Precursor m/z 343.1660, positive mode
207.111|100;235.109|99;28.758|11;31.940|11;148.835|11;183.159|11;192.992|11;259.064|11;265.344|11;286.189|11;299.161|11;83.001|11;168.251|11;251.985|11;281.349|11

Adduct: [M+H]+
Candidate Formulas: C19H22N2O4 (+2.2 ppm), C17H27FN2S2 (-3.6 ppm), C19H22F4O (-5.7 ppm); 56 CHNOPSFCl formulas within 10 ppm
Formula: C19H22N2O4
Fragments: 207.111 C11H15N2O2+
Rdbe: 10
Groups: amide, benzene ring, piperidine, furan
Smiles: C1(C(N)=O)CCCN(C(=O)c2ccc(COc3ccc(C)cc3)o2)C1
Instrument: Bruker timsTOF Pro 2
Collision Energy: 20 eV
Ccs: 259.6
